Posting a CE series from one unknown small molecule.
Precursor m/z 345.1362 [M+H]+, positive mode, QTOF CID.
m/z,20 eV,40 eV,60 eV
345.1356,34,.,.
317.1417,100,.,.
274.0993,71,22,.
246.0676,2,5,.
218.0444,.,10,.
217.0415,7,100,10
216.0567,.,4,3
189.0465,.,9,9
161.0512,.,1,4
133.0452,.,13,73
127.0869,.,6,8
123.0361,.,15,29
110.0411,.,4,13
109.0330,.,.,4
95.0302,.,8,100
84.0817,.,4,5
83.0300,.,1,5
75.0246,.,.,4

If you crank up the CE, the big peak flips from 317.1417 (C16H18FN4O2+) to 95.0302 (C6H4F+).
Dominant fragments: 317.1417 C16H18FN4O2+, 274.0993 C14H13FN3O2+, 217.0415 C11H6FN2O2+, 95.0302 C6H4F+. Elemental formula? C17H17FN4O3. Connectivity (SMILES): C1CCNC(=O)C(C)N1C(=O)c1ccc(=O)n(-c2ccc(F)cc2)n1.
